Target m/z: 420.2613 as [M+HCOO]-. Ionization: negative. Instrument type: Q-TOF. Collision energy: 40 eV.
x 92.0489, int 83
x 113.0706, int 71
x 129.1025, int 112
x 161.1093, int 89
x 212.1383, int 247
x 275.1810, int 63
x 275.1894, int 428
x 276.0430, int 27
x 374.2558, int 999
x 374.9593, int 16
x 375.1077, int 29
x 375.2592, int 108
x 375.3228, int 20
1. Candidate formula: C20H33N5O2
2. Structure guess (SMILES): CC(C)C(N)C(=O)NCC(=O)NCC(C)N1CCN(c2ccccc2)CC1
